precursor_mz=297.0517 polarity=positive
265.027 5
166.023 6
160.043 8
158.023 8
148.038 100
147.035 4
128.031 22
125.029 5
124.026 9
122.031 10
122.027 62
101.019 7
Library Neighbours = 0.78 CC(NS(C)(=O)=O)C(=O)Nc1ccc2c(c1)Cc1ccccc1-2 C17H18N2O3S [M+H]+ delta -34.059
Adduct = [M+H]+
Candidate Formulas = C10H11F3N2O3S (+0.6 ppm), C9H13ClF4O4 (+1.9 ppm), C15H8N2O5 (+3.7 ppm), C14H9N4O2P (-6.4 ppm); 67 CHNOPSFCl formulas within 10 ppm
Formula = C10H11F3N2O3S
Precursor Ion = C10H12F3N2O3S+
Fragments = 122.027 C3H8NO2S+
Smiles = O=S(=O)(CC)NCC(=O)Nc1ccc(F)c(F)c1F
Instrument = Bruker timsTOF Pro 2
Collision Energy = 40 eV
Ccs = 159.5
